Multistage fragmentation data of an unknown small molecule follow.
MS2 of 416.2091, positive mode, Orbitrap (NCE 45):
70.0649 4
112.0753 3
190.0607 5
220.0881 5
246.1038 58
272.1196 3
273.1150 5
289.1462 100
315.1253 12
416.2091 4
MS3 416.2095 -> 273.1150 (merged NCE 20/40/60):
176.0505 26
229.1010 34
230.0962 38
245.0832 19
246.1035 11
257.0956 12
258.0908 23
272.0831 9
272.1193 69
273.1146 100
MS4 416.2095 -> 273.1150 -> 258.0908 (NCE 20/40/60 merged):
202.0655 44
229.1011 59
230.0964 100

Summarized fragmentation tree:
C21H27FN5O3+ -(C7H13NO2)-> C14H14FN4O+ -(CH3)-> C13H11FN4O+
{"adduct": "[M+H]+", "formula": "C21H26FN5O3", "smiles": "COc1ccc(-c2ncnc(N3CCN(C(=O)NC4CCOCC4)CC3)c2F)cc1"}
